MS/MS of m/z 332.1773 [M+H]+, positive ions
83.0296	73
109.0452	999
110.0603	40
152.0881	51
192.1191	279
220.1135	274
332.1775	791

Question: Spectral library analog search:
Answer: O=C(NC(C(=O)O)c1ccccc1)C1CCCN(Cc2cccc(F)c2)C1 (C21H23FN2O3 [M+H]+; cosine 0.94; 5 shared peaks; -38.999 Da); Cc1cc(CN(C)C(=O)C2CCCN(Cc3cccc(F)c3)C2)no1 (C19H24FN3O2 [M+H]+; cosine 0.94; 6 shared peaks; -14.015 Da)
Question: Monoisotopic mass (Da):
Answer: 331.1696
Question: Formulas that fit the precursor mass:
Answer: C18H22FN3O2 (+1.3 ppm), C13H23ClFN7 (+3.8 ppm), C11H27FN3O5P (+8.4 ppm); 35 CHNOPSFCl formulas within 10 ppm
Question: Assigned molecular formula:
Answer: C18H22FN3O2
Question: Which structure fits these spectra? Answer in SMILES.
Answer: Cc1cc(CNC(=O)C2CCCN(Cc3cccc(F)c3)C2)no1
Question: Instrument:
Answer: Bruker timsTOF Pro 2
Question: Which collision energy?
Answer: stepped 20/40/60 eV
Question: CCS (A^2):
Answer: 180.0
